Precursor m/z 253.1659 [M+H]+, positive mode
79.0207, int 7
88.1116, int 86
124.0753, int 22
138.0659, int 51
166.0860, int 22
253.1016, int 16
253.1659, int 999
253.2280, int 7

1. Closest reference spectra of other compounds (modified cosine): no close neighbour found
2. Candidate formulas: C12H20N4O2 (0.0 ppm), C7H21ClN8 (+3.4 ppm), C9H21FN4O3 (-4.5 ppm)
3. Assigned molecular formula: C12H20N4O2
4. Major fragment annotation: 138.0659 C6H8N3O+; 88.1116 C5H14N+
5. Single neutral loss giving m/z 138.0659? C6H13NO
6. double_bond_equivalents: 5
7. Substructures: amide
8. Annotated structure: CC(C)CCNC(=O)C1CCn2c(n[nH]c2=O)C1
9. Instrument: Orbitrap ID-X
10. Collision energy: 20% (normalized)
